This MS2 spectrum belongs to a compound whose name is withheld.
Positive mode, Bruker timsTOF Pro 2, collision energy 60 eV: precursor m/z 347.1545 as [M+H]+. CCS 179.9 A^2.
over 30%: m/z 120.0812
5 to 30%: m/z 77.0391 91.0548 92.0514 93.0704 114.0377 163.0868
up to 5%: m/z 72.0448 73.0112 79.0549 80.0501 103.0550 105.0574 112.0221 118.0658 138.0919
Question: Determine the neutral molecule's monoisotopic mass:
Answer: 346.1463
Question: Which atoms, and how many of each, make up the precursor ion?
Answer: C17H23N4O2S+
Question: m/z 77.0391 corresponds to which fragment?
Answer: C6H5+
Question: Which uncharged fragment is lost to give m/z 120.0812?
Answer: C9H13N3O2S
Question: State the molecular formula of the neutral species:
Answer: C17H22N4O2S
Question: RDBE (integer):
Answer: 9
Question: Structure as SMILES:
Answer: CCc1ccnc(CNC(=O)N2CCOC(c3nc(C)cs3)C2)c1
